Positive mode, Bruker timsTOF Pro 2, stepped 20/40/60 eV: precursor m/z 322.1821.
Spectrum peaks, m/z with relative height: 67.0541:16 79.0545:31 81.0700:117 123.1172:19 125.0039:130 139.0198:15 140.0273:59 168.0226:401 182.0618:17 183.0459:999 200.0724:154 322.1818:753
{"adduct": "[M+H]+", "formula": "C18H24FNO3", "smiles": "COc1ccc(F)c(OC)c1C(=O)NC1CC2CCCC(C2)C1"}
